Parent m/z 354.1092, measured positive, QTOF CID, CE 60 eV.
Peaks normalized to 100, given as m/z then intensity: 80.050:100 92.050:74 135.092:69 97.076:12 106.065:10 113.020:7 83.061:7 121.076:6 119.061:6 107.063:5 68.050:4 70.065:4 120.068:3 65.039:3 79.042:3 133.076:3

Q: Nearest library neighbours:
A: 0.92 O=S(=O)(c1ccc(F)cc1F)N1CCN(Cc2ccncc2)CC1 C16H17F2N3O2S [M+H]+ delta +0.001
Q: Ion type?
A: [M+H]+
Q: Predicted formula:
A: C16H17F2N3O2S
Q: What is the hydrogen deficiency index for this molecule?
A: 9
Q: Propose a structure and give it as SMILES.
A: O=S(=O)(c1ccc(F)c(F)c1)N1CCN(Cc2ccncc2)CC1
Q: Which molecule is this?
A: 1-(3,4-difluorobenzenesulfonyl)-4-[(pyridin-4-yl)methyl]piperazine
